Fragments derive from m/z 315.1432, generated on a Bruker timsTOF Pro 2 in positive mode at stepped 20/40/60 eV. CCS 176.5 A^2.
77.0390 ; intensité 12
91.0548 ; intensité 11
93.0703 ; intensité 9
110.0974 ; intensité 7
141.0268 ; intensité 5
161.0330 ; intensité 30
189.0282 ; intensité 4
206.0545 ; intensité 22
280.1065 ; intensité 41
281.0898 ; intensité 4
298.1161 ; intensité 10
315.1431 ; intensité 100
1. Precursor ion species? [M+H]+
2. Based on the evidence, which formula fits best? C14H17F3N4O
3. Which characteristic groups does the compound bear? amide, primary amine, pyrimidine, trifluoromethyl
4. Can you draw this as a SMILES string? Cc1cc(C(F)(F)F)nc(C(=O)NC2CC(N)C23CCC3)n1
5. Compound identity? N-{3-aminospiro[3.3]heptan-1-yl}-4-methyl-6-(trifluoromethyl)pyrimidine-2-carboxamide
